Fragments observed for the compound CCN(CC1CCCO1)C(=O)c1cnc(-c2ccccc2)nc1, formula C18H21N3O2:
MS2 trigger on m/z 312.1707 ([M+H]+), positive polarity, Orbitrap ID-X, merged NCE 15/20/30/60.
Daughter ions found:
53.002 ... 5 / 54.034 ... 6 / 55.018 ... 4 / 82.028 ... 3 / 100.039 ... 5 / 104.049 ... 6 / 128.049 ... 17 / 139.087 ... 10 / 155.060 ... 28 / 183.055 ... 31 / 283.145 ... 7 / 312.171 ... 100
